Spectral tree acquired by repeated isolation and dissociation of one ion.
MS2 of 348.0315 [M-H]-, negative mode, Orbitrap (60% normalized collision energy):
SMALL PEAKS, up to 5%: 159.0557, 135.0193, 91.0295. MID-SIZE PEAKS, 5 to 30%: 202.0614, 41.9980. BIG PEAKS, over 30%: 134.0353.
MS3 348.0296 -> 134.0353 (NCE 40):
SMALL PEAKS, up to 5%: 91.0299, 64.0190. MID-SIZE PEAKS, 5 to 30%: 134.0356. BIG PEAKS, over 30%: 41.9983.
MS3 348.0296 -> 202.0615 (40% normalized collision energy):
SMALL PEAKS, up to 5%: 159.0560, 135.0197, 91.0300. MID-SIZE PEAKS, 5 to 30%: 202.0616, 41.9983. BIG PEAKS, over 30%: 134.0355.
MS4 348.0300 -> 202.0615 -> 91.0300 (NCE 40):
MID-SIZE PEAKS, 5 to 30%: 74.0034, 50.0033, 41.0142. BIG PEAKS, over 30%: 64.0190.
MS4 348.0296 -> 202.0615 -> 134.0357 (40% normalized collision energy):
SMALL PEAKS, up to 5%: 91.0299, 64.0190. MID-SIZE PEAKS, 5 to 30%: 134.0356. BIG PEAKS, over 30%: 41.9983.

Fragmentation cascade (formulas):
C16H12Cl2N3O2- -(C10H8Cl2O)-> C6H4N3O-
C16H12Cl2N3O2- -(C6H4Cl2)-> C10H8N3O2- -(C5H5NO2)-> C5H3N2-
C16H12Cl2N3O2- -(C6H4Cl2)-> C10H8N3O2- -(C4H4O)-> C6H4N3O-
Molecular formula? C16H13Cl2N3O2. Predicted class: Benzenoids > Benzene and substituted derivatives > Benzoic acids and derivatives. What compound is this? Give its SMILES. N(C(=O)c1c(Cl)cccc1Cl)c1ccnc(NC(=O)C2CC2)c1.
